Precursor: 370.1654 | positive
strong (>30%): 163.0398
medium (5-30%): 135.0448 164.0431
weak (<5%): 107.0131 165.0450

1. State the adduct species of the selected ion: [M+H]+
2. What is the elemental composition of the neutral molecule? C21H23NO5
3. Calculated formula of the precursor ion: C21H24NO5+
4. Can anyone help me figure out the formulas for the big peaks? 163.0398 C9H7O3+; 135.0448 C8H7O2+; 107.0131 C6H3O2+
5. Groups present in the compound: ester, amide, benzene ring
6. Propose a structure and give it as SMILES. CC(CCc1ccccc1)NC(=O)COC(=O)c1ccc2c(c1)OCCO2
7. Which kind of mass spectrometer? Bruker timsTOF Pro 2
8. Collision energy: 40 eV
9. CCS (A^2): 190.3
